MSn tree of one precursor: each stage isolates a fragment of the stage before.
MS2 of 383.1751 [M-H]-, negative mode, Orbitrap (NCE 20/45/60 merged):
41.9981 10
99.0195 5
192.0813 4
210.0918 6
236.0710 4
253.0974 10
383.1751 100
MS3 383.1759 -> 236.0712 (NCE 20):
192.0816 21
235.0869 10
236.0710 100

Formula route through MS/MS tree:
C25H23N2O2- -(C10H13N)-> C15H10NO2-
Q: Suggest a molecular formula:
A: C25H24N2O2
Q: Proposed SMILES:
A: O=C(CNC(=O)c1ccc(-c2ccccc2)cc1)NC1CCCc2ccccc21
